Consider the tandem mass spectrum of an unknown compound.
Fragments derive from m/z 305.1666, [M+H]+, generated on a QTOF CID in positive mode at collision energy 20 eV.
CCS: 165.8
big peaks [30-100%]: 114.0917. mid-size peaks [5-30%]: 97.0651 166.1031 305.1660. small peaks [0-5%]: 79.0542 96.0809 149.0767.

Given [M+H]+, one obtains M = 305.1666 - 1.0073 = 304.1593 Da.
Mass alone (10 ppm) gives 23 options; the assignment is C17H21FN2O2, error +2.0 ppm, RDBE 8.
Fragments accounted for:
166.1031 C10H13FN+, loss of C7H9NO2
114.0917 C6H12NO+, loss of C11H10FNO
97.0651 C6H9O+, loss of C11H13FN2O
For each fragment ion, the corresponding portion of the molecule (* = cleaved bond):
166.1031 *NCC1(c2ccc(F)cc2)CC1
114.0917 *NC1CC2CCC1O2
97.0651 *C1CC2CCC1O2
Identity: 3-{[1-(4-fluorophenyl)cyclopropyl]methyl}-1-{7-oxabicyclo[2.2.1]heptan-2-yl}urea, C17H21FN2O2, structure O=C(NCC1(c2ccc(F)cc2)CC1)NC1CC2CCC1O2.
